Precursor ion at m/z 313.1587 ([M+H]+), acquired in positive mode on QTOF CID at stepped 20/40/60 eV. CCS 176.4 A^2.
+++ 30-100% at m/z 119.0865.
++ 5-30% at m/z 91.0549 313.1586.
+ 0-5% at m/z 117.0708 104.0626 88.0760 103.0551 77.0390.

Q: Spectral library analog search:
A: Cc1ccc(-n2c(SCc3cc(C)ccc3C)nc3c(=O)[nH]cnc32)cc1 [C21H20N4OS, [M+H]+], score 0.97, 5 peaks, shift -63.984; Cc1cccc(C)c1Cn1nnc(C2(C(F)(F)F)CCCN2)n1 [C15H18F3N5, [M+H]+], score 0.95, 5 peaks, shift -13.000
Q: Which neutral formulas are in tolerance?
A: C15H24N2O3S (+2.1 ppm), C15H24F4S (-6.6 ppm), C12H26Cl2N4O (+9.8 ppm); 35 CHNOPSFCl formulas within 10 ppm
Q: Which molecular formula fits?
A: C15H24N2O3S
Q: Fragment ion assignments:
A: 119.0865 C9H11+; 117.0708 C9H9+; 91.0549 C7H7+
Q: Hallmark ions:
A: 91.0549 = benzyl/tropylium, 77.0390 = phenyl
Q: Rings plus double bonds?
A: 5
Q: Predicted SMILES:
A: Cc1cccc(CNCCS(=O)(=O)N2CCOCC2)c1C
